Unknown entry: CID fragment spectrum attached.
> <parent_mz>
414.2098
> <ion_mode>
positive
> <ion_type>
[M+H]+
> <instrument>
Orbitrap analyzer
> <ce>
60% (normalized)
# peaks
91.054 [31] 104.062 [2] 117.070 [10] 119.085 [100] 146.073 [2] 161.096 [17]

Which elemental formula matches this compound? C24H31NO3S. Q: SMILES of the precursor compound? CCc1ccc(CN(C(=O)c2ccc(C(C)(C)C)cc2)C2CCS(=O)(=O)C2)cc1.
